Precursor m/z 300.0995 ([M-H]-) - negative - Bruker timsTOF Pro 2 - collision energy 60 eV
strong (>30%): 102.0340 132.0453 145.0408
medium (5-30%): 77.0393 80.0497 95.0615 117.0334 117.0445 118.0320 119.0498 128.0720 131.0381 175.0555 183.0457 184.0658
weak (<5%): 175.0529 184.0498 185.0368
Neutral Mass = 301.1063
Formula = C15H15N3O4
Fragments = 145.0408 C8H5N2O-, 128.0720 C6H10NO2-, 117.0445 C7H5N2-, 80.0497 C5H6N-, 77.0393 C6H5-
Groups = carboxylic acid; amide; benzene ring; piperidine
Smiles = O=C(O)C1CCCCN1C(=O)c1n[nH]c(=O)c2ccccc12
